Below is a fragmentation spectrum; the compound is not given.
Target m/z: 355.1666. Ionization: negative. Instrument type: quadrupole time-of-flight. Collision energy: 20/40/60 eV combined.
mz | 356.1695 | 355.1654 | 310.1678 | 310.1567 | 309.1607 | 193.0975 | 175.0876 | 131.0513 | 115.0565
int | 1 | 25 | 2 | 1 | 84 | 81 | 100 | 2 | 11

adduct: [M+HCOO]-
formula: C19H22N2O2
smiles: O=C(NC(CO)Cc1ccccc1)NC1Cc2ccccc2C1
name: 3-(2,3-dihydro-1H-inden-2-yl)-1-[(2S)-1-hydroxy-3-phenylpropan-2-yl]urea
